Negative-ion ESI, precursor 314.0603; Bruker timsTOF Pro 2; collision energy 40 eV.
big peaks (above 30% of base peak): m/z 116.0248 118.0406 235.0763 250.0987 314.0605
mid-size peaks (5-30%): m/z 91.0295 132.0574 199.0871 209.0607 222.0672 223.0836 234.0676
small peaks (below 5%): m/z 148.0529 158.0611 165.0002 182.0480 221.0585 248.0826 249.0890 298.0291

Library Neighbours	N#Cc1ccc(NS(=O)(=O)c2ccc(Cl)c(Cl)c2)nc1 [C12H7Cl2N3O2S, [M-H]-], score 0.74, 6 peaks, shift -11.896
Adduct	[M-H]-
Neutral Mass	315.0678
Formula	C15H13N3O3S
Fragments	118.0406 C6H4N3-; 116.0248 C6H2N3-; 91.0295 C5H3N2-
Name	N-(5-cyanopyridin-2-yl)-2-methyl-2,3-dihydro-1-benzofuran-5-sulfonamide
Smiles	CC1Cc2cc(S(=O)(=O)Nc3ccc(C#N)cn3)ccc2O1
